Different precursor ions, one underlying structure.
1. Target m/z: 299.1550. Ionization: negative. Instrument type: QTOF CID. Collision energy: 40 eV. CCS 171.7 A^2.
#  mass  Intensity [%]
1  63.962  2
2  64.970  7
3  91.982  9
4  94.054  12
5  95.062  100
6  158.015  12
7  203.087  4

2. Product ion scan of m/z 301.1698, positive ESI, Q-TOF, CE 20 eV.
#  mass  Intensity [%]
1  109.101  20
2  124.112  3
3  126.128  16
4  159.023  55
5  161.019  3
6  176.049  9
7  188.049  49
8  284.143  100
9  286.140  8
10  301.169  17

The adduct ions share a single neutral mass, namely 300.1623 from 299.1550 as [M-H]-; 300.1625 from 301.1698 as [M+H]+.
{"formula": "C13H24N4O2S", "fragments": "from the [M-H]- precursor, 158.015 C5H6N2O2S-; 95.062 C5H7N2-; 94.054 C5H6N2-; 91.982 CH2NO2S-; 64.970 HO2S-", "smiles": "Cc1n[nH]c(C)c1S(=O)(=O)NCC1(N)CCCCCC1", "name": "N-[(1-aminocycloheptyl)methyl]-3,5-dimethyl-1H-pyrazole-4-sulfonamide"}
